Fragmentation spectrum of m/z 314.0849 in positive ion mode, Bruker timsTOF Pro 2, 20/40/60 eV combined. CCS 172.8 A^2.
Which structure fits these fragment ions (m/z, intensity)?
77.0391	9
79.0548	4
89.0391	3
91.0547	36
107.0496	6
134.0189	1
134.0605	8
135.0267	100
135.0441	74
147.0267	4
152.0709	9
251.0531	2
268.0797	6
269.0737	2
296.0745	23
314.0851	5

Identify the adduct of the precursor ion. [M+H]+. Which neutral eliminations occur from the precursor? H2O (water) to 296.0745. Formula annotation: C17H15NO3S. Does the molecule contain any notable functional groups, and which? carboxylic acid; amide; thioether; benzene ring. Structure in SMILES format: O=C(O)c1cccc(CNC(=O)C2CSc3ccccc32)c1.
